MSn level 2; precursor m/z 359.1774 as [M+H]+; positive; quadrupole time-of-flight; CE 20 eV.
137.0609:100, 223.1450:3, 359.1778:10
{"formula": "C20H23FN2O3", "smiles": "CC(C)c1occc1C(=O)N1CCN(C(=O)Cc2ccccc2F)CC1"}
